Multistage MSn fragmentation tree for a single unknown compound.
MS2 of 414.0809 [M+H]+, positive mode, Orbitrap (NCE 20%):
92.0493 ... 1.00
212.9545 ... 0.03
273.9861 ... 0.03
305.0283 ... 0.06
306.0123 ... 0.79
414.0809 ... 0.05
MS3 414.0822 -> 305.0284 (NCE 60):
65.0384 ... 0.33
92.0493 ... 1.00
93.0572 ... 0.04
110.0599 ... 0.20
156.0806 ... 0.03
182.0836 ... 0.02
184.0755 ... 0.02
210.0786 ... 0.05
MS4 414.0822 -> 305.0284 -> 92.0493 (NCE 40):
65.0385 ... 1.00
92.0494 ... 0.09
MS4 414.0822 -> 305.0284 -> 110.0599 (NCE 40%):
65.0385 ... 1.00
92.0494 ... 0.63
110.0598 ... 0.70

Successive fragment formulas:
C20H21BrN3O2+ -(C6H7NO)-> C14H14BrN2O+ -(C8H8BrNO)-> C6H6N+
C20H21BrN3O2+ -(C6H7NO)-> C14H14BrN2O+ -(C8H6BrN)-> C6H8NO+
Q: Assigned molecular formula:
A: C20H20BrN3O2
Q: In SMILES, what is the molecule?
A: COc1cc(CNCc2ccccn2)cc(Br)c1OCc1cccnc1
